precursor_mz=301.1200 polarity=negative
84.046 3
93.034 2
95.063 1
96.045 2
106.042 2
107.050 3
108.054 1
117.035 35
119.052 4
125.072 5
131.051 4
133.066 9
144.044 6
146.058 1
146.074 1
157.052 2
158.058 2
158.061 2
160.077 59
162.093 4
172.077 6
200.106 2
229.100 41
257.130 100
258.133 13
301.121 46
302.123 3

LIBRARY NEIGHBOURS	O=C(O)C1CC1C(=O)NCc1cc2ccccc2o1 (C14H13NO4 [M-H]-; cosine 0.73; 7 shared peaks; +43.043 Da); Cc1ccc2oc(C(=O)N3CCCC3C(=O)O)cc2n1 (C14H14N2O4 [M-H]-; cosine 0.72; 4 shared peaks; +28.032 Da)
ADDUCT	[M-H]-
NEUTRAL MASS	302.1267
FORMULA	C16H18N2O4
PRECURSOR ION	C16H17N2O4-
FRAGMENTS	257.130 C15H17N2O2-, 229.100 C13H13N2O2-, 172.077 C11H10NO-, 160.077 C10H10NO-, 144.044 C9H6NO-, 133.066 C9H9O-, 125.072 C6H9N2O-, 117.035 C8H5O-
RDBE	9
SMILES	CN(Cc1cc2ccccc2o1)C(=O)C1CCC(C(=O)O)N1
INSTRUMENT	Bruker timsTOF Pro 2
COLLISION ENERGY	stepped 20/40/60 eV
CCS	176.4
